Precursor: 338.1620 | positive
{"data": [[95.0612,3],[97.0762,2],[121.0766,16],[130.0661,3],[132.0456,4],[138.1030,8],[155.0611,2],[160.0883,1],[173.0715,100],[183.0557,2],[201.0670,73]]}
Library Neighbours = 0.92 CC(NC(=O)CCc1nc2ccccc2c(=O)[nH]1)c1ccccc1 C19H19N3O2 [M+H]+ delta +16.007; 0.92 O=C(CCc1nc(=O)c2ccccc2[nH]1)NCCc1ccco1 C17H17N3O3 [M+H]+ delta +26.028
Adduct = [M+H]+
Neutral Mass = 337.1539
Formula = C18H19N5O2
Groups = amide, benzene ring, pyrimidine
Smiles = Cc1nccc(C(C)NC(=O)CCc2nc3ccccc3c(=O)[nH]2)n1
Instrument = Bruker timsTOF Pro 2
Collision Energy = 40 eV
Ccs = 187.1
